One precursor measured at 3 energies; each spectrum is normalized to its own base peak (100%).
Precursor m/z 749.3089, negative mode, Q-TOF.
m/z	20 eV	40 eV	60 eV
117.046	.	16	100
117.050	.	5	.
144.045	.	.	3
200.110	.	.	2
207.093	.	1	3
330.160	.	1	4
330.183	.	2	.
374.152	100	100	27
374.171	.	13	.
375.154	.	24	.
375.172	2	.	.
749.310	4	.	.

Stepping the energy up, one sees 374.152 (C22H20N3O3-) lose its lead to 117.046 (C7H5N2-).
Adduct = [2M-H]-
Formula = C22H21N3O3
Smiles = O=C(O)C12CC(C(=O)NCc3cccc(Cn4cnc5ccccc54)c3)(C1)C2
Name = 3-[({3-[(1H-1,3-benzodiazol-1-yl)methyl]phenyl}methyl)carbamoyl]bicyclo[1.1.1]pentane-1-carboxylic acid
